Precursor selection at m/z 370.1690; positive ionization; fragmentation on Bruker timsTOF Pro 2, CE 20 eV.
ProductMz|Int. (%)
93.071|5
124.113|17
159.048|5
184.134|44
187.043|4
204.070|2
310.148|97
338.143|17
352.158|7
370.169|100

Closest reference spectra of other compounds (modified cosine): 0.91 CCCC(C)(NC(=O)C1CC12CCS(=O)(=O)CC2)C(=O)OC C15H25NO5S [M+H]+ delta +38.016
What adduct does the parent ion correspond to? [M+H]+
Calc. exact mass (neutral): 369.1610
Which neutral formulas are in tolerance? C8H23ClF3N9O2 (+0.5 ppm), C18H27NO5S (+2.0 ppm), C21H24ClN3O (+2.5 ppm), C18H24FNO6 (+8.0 ppm); 60 CHNOPSFCl formulas within 10 ppm
Formula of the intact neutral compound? C18H27NO5S
Parent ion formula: C18H28NO5S+
Inferred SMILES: C12CCCCC1CC(C(=O)OC)N2C(=O)C1CC12CCS(=O)(=O)CC2
